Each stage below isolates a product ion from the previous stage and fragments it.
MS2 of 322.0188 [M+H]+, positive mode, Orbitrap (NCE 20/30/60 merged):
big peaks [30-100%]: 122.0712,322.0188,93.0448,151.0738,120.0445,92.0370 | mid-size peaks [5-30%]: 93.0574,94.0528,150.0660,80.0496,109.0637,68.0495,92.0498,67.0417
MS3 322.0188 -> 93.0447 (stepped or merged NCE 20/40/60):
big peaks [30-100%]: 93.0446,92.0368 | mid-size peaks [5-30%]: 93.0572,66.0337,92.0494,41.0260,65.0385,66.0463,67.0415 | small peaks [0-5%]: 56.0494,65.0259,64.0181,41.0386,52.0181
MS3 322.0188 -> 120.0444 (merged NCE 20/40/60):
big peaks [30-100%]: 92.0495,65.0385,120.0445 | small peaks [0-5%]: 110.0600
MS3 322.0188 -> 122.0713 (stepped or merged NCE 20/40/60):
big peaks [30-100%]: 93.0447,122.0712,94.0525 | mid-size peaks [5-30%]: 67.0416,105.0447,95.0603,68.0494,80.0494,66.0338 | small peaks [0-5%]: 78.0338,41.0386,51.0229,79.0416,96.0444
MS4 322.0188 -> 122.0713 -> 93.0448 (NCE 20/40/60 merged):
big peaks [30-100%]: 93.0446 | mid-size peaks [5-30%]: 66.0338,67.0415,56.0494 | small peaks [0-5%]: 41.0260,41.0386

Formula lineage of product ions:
C13H13BrN3O2+ -(C8H8BrNO2)-> C5H5N2+
C13H13BrN3O2+ -(C6H7BrN2O)-> C7H6NO+
C13H13BrN3O2+ -(C7H5BrO2)-> C6H8N3+ -(CH3N)-> C5H5N2+
FORMULA: C13H12BrN3O2
SMILES: O=C(COc1ccc(Br)cc1)NN=Cc1ccc[nH]1
